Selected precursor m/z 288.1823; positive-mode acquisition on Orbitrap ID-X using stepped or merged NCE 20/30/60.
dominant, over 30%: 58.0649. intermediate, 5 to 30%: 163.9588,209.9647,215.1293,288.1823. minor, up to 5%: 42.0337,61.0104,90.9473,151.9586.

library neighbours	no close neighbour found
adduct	[M+H]+
neutral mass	287.1746
formula	C15H21N5O
fragments	215.1293 C12H15N4+, 58.0649 C3H8N+
diagnostic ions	58.0649 = dimethyliminium
smiles	CN(C)CC(=O)N1CCN(c2cccc3[nH]cnc23)CC1
